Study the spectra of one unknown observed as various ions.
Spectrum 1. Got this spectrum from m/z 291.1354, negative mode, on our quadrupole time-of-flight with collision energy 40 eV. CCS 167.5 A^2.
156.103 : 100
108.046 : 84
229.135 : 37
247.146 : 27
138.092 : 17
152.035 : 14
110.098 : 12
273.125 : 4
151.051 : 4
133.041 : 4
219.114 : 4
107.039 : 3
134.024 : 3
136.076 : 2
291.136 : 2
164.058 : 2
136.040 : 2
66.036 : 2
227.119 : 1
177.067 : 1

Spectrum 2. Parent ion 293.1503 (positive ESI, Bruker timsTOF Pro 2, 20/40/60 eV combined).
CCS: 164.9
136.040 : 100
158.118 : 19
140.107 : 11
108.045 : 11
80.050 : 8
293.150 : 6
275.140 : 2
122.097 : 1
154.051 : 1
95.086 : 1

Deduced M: 292.1427 from 291.1354 as [M-H]-; 292.1430 from 293.1503 as [M+H]+.
- Formula: C15H20N2O4
- Key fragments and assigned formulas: from the [M+H]+ precursor, 158.118 C8H16NO2+; 140.107 C8H14NO+; 136.040 C7H6NO2+; 108.045 C6H6NO+; 80.050 C5H6N+
- Structure, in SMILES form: Cc1ccc(C(=O)N2CCCCC2CCC(=O)O)c(=O)[nH]1
